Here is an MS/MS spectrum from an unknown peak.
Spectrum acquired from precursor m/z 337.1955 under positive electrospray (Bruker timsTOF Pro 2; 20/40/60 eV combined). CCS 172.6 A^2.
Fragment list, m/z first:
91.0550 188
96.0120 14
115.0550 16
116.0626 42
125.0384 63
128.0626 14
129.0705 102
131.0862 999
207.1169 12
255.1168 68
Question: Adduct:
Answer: [M+H]+
Question: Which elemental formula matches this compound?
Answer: C18H28N2O2S
Question: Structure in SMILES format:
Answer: CN(C1CCc2ccccc2C1)S(=O)(=O)N(C)C1CCCCC1
